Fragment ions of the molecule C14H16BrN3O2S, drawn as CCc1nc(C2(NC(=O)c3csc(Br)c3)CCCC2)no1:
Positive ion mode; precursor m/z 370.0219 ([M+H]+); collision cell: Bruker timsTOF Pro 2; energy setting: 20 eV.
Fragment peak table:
peak_mz  I(rel)  annotation
109.076  0.41  C6H9N2+
165.103  1.00  C9H13N2O+
188.901  0.33  C5H2BrOS+
205.928  0.16  C5H5BrNOS+
271.974  0.32  C10H11BrNOS+
370.022  0.26  C14H17BrN3O2S+
